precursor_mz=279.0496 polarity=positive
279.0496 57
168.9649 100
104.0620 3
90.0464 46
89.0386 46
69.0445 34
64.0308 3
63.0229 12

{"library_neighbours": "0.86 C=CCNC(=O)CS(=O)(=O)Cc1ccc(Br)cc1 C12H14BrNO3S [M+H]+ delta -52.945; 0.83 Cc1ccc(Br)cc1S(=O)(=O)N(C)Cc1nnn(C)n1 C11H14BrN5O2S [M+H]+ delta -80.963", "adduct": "[M+H]+", "formula": "C13H15BrN2", "name": "Heme Oxygenase-1-IN-1", "smiles": "c1cncn1CCCCc1ccc(Br)cc1", "instrument": "Orbitrap ID-X, MSn scans merged into one pseudo-MS2", "collision_energy": "stepped or merged NCE 20/40/45/60"}
